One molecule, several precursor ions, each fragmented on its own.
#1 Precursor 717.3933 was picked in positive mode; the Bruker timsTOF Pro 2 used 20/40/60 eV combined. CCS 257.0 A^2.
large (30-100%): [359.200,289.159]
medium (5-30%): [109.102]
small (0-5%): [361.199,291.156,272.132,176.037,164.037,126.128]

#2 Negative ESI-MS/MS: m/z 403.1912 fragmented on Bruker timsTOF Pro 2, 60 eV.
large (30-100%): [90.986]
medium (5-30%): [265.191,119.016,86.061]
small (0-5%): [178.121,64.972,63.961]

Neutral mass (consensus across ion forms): 358.1930 from 717.3933 as [2M+H]+, 358.1930 from 403.1912 as [M+HCOO]-
Q: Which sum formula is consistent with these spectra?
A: C17H30N2O4S
Q: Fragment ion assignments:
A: from the [M+HCOO]- precursor, 265.191 C15H25N2O2-, 119.016 C4H7O2S-, 90.986 C2H3O2S-, 86.061 C4H8NO-
Q: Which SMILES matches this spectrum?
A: C1CC(CNC(=O)C2CCCS2(=O)=O)CCC1CNC(=O)CCC
